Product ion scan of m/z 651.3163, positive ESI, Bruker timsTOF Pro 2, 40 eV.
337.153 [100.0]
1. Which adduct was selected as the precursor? [2M+Na]+
2. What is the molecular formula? C18H22N2O3
